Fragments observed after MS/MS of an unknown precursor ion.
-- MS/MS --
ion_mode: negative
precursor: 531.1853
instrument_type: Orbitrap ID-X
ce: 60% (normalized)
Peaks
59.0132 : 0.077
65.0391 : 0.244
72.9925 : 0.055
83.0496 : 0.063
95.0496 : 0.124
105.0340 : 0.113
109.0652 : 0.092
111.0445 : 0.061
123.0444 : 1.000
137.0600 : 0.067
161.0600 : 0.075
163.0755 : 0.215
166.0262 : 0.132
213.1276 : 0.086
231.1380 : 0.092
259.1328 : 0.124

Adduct [M+HCOO]- -> M = 531.1853 - 44.9982 = 486.1871 Da
Neutral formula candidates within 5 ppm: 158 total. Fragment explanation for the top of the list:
C23H30N6O2S2 -0.1 ppm, 100%
C23H22N10O3 -1.1 ppm, 100%
C26H30O9 -3.9 ppm, 100%
Coverage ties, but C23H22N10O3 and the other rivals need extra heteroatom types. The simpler C26H30O9 is right (-3.9 ppm; RDBE 12).
Assigned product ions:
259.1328 C16H19O3-, loss of C11H12O8
231.1380 C15H19O2-, loss of C12H12O9
166.0262 C8H6O4-, loss of C19H25O7
163.0755 C10H11O2-, loss of C17H20O9
123.0444 C7H7O2-, loss of C20H24O9
109.0652 C7H9O-, loss of C20H22O10
105.0340 C7H5O-, loss of C20H26O10
95.0496 C6H7O-, loss of C21H24O10
65.0391 C5H5-, loss of C22H26O11
The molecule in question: Rutaevin (C26H30O9), SMILES CC1(C)OC2CC(=O)OCC23C1C(=O)C(O)C1(C)C3CCC2(C)C(c3ccoc3)OC(=O)C3OC321.
Which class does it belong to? Lipids and lipid-like molecules / Steroids and steroid derivatives
